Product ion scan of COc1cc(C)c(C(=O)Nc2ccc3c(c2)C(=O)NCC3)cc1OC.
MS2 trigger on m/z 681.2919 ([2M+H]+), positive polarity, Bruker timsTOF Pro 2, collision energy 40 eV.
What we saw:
| mass/charge | rel. int. (%) | Annotation |
| :--- | :--- | :--- |
| 153.092 | 3 | C9H13O2+ |
| 179.071 | 13 | C10H11O3+ |
| 189.067 | 17 | C10H9N2O2+ |
| 341.150 | 100 | C19H21N2O4+ |
